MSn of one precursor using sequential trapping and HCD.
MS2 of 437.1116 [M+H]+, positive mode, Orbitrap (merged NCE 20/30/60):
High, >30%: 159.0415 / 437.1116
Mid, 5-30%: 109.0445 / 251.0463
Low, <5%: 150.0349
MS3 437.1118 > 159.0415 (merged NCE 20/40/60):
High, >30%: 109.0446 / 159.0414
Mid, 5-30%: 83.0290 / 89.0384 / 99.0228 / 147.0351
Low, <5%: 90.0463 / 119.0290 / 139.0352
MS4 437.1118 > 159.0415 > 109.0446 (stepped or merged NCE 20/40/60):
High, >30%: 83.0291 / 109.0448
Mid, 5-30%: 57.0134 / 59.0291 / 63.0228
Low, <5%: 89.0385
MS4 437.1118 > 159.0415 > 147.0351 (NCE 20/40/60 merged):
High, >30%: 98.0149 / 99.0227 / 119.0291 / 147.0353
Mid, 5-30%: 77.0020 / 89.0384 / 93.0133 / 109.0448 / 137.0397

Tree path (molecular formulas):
C21H17F4N2O4+ -(C13H11FN2O4)-> C8H6F3+ -(CF2)-> C7H6F+
1. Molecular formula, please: C21H16F4N2O4
2. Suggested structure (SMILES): CCOC(=O)c1nn(-c2ccc(F)cc2)c(=O)cc1OCc1cccc(C(F)(F)F)c1
